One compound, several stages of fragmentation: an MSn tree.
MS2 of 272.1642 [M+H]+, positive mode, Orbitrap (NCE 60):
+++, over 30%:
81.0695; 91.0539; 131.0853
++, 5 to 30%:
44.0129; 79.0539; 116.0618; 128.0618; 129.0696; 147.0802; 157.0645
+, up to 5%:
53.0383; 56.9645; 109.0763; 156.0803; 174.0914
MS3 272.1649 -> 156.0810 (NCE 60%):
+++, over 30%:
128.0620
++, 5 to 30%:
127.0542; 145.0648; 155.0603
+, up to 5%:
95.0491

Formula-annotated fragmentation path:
C17H22NO2+ -(C6H12O2)-> C11H10N+
formula	C17H21NO2
smiles	O=C(NC1CCC(O)CC1)c1ccc2c(c1)CCC=C2
